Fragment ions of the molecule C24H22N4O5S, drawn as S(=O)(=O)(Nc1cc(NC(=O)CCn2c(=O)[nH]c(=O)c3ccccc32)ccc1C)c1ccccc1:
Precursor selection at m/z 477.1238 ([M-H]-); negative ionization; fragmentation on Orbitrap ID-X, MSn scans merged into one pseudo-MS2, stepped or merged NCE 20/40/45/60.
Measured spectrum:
41.998 100 CNO-, 63.962 11 O2S-,
141.002 11 C6H5O2S-, 161.036 98 C8H5N2O2-,
477.127 3
